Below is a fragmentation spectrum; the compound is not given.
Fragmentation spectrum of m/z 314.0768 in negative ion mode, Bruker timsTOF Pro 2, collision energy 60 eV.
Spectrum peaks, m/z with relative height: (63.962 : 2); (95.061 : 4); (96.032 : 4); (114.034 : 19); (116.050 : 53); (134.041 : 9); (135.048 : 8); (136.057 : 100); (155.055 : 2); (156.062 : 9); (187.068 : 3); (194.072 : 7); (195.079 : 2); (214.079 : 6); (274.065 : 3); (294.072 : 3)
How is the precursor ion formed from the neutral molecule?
[M-H]-
Calc. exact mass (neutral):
315.0853
The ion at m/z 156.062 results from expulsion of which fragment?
C5H6N2O2S
What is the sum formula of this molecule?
C13H15F2N3O2S
What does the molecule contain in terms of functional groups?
aniline nitrogen, sulfonamide, benzene ring, pyrazole
Can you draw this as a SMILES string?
Cc1cnn(C)c1S(=O)(=O)Nc1cccc(C(C)(F)F)c1
